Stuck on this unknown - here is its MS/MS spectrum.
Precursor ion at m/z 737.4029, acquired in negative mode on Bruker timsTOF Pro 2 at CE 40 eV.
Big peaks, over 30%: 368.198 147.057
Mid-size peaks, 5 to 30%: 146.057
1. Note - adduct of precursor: [2M-H]-
2. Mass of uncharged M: 369.2052
3. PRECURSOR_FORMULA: C42H53N6O6-
4. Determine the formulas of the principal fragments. 368.198 C21H26N3O3-; 147.057 C8H7N2O-
5. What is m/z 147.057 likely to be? C8H7N2O-
6. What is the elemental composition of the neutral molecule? C21H27N3O3
7. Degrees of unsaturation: 10
8. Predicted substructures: amide; phenol; benzene ring
9. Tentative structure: Cc1cc(-c2noc(C3CCC(NC(=O)C4CCCC4)CC3)n2)ccc1O
